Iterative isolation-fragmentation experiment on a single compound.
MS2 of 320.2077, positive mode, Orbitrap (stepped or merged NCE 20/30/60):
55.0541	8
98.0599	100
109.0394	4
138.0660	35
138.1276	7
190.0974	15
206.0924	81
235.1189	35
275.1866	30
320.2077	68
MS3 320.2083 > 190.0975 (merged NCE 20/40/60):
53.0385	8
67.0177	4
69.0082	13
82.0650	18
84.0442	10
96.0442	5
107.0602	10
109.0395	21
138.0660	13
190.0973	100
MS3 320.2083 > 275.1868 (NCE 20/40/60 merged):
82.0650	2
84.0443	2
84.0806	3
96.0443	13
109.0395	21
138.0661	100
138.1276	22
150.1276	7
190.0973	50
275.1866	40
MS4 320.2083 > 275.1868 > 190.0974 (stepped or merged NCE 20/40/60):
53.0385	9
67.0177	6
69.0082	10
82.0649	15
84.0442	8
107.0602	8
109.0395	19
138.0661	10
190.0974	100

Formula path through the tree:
C16H26N5O2+ -(C6H14N2O)-> C10H12N3O+
C16H26N5O2+ -(CH3NO)-> C15H23N4O+ -(C5H11N)-> C10H12N3O+
Adduct: [M+H]+
Formula: C16H25N5O2
Smiles: Cc1cc(=O)nc(N2CCC(C(N)=O)(N3CCCCC3)CC2)[nH]1
